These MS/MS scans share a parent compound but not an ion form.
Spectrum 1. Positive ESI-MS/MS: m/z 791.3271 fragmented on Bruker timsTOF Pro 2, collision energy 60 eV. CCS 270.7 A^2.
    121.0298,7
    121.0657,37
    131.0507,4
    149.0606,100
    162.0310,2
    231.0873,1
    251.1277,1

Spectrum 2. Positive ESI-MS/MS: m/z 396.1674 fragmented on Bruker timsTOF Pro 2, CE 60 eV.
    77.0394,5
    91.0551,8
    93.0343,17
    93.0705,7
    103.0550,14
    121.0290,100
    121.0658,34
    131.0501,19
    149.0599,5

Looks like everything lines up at 395.1599 from 791.3271 as [2M+H]+, 395.1601 from 396.1674 as [M+H]+ neutral.
{"formula": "C20H21N5O4", "fragments": "from the [M+H]+ precursor, 131.0501 C9H7O+; 121.0658 C8H9O+; 121.0290 C7H5O2+; 103.0550 C8H7+; 93.0343 C6H5O+", "smiles": "N1(C(=O)c2ccccc2OCC)CCCC1c1nc(-c2cc(C(N)=O)c[nH]2)no1"}
